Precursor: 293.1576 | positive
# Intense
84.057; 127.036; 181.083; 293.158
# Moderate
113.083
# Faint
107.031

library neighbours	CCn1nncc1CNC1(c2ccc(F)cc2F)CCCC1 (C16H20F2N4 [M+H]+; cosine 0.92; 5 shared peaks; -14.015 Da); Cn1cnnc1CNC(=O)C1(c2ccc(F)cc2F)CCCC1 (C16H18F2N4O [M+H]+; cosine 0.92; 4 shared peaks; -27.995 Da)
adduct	[M+H]+
neutral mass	292.1500
candidate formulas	C15H18F2N4 (+1.3 ppm), C10H16N10O (-1.8 ppm), C9H20N6O5 (+2.8 ppm), C10H21FN6OS (+7.4 ppm), C8H21N8O2P (-7.5 ppm); 17 CHNOPSFCl formulas within 10 ppm
formula	C15H18F2N4
fragments	181.083 C11H11F2+; 127.036 C7H5F2+; 84.057 C3H6N3+
groups	secondary amine, benzene ring, aryl fluoride
smiles	Cn1nncc1CNC1(c2ccc(F)cc2F)CCCC1
instrument	Bruker timsTOF Pro 2
collision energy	stepped 20/40/60 eV
ccs	163.6
